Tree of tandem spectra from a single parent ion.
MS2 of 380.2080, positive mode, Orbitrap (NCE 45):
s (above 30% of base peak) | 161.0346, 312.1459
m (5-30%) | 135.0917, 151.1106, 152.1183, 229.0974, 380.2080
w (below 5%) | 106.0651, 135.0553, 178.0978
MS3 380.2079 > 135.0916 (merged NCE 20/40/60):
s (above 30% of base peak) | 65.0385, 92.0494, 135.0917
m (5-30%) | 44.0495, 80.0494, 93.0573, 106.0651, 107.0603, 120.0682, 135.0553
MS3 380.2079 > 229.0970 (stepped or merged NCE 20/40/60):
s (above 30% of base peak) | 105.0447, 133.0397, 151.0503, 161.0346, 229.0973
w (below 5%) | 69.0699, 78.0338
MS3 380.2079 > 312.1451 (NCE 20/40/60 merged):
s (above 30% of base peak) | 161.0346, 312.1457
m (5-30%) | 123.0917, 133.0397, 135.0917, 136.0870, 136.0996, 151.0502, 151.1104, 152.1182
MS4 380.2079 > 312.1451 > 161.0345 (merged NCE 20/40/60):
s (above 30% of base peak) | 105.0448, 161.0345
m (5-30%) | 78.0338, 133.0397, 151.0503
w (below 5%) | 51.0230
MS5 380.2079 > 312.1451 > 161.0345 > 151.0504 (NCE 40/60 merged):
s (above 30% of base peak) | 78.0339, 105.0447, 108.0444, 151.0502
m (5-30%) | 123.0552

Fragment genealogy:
C21H26N5O2+ -(C13H15N3O2)-> C8H11N2+
C21H26N5O2+ -(C8H13N3)-> C13H13N2O2+
C21H26N5O2+ -(C5H8)-> C16H18N5O2+ -(C8H13N3)-> C8H5N2O2+
Question: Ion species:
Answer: [M+H]+
Question: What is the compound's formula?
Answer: C21H25N5O2
Question: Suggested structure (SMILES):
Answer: CN(C)c1cc(CNC(=O)c2ccc3c(c2)[nH]c(=O)n3C2CCCC2)ccn1
